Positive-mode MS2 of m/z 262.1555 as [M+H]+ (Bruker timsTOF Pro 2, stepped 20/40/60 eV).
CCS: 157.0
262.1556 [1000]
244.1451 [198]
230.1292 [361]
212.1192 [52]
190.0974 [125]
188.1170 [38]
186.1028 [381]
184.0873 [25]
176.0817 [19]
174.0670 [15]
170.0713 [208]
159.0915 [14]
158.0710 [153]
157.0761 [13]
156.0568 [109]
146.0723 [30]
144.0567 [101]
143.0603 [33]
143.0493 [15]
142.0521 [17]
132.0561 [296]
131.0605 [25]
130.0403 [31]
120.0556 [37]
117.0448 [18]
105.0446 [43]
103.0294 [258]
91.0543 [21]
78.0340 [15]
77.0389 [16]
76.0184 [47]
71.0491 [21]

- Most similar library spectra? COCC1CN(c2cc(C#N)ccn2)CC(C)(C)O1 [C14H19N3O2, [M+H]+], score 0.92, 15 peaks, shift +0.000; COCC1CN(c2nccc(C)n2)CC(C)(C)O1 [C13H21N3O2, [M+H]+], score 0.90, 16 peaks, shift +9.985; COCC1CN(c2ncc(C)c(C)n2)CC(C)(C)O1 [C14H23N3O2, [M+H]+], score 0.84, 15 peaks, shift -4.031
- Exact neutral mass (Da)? 261.1477
- Best-fit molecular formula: C14H19N3O2
- Structure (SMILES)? COCC1CN(c2cccc(C#N)n2)CC(C)(C)O1
